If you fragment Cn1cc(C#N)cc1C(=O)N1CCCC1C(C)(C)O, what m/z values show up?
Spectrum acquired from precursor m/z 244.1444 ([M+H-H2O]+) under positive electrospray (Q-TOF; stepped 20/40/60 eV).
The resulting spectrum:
78.0342=18[C5H4N+]  94.0651=4[C6H8N+]  103.0302=3[C6H3N2+]  105.0451=21[C6H5N2+]
116.0514=3  133.0406=100[C7H5N2O+]  244.1472=20[C14H18N3O+]
